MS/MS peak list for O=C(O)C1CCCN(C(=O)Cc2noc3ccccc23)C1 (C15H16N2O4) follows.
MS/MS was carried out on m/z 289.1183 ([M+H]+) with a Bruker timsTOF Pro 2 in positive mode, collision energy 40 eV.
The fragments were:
>30%: m/z 84.0811 [C5H10N+], 112.0760 [C6H10NO+], 132.0448 [C8H6NO+], 160.0401 [C9H6NO2+]
5-30%: m/z 77.0390 [C6H5+], 102.0341 [C7H4N+], 104.0499 [C7H6N+], 130.0869 [C6H12NO2+]
